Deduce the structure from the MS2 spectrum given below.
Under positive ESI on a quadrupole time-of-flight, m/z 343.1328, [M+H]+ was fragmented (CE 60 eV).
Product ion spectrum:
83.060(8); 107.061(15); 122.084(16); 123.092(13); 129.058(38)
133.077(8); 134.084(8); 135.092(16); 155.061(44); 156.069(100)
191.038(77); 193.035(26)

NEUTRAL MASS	342.1247
FRAGMENTS	191.038 C10H8ClN2+; 156.069 C10H8N2+; 155.061 C10H7N2+; 135.092 C8H11N2+; 129.058 C9H7N+; 123.092 C7H11N2+; 122.084 C7H10N2+; 107.061 C6H7N2+
FORMULA	C18H19ClN4O
GROUPS	aniline nitrogen, benzene ring, pyridine, imidazole, aryl chloride
SMILES	c1(C2OCCC2CNc2ccnc3ccc(Cl)cc23)nccn1C
NAME	6-chloro-N-{[(2R,3S)-2-(1-methyl-1H-imidazol-2-yl)oxolan-3-yl]methyl}quinolin-4-amine
